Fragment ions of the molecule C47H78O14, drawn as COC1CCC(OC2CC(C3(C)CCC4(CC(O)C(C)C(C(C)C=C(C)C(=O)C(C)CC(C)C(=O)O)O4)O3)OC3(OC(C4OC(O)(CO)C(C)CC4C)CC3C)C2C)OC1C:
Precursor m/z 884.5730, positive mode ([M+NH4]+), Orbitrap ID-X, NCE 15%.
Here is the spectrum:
INTENSE (> 30 %) | 253.1799
MODERATE (5–30 %) | 125.0958,235.1696
FAINT (≤ 5 %) | 129.0905,381.2639,433.2599,685.4360
